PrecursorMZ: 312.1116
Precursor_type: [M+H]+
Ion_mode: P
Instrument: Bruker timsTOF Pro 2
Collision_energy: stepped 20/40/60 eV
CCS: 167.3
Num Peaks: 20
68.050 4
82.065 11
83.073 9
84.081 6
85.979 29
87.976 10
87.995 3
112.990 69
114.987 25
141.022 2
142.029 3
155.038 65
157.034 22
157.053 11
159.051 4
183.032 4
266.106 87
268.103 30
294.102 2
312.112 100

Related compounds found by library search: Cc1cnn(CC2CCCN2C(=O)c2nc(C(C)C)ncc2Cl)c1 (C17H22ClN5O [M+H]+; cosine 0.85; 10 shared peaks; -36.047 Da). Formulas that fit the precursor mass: C14H18ClN3O3 (+2.1 ppm), C12H23ClNO4P (-3.2 ppm), C10H22N3O4PS (-8.2 ppm), C11H18FNO8 (+8.6 ppm); 41 CHNOPSFCl formulas within 10 ppm. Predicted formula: C14H18ClN3O3. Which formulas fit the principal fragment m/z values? 266.106 C13H17ClN3O+; 183.032 C8H8ClN2O+; 157.053 C7H10ClN2+; 155.038 C7H8ClN2+; 112.990 C4H2ClN2+; 84.081 C5H10N+; 83.073 C5H9N+; 82.065 C5H8N+. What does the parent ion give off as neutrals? CH2O2 (formic acid (or H2O + CO)) to 266.106. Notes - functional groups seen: carboxylic acid; amide; pyrrolidine; pyrimidine; aryl chloride. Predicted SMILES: c1(Cl)cnc(C(C)C)nc1C(=O)N1CCC(C)(C(=O)O)C1.
